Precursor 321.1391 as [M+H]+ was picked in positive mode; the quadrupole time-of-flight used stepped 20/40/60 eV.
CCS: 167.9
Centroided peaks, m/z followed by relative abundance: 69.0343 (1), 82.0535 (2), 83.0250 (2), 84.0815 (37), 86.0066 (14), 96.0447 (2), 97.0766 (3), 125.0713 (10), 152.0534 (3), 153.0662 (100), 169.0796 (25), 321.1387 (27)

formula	C15H20N4O2S
smiles	Cc1noc(CCCC(=O)N2CCCCC2c2nccs2)n1
name	4-(3-methyl-1,2,4-oxadiazol-5-yl)-1-[2-(1,3-thiazol-2-yl)piperidin-1-yl]butan-1-one
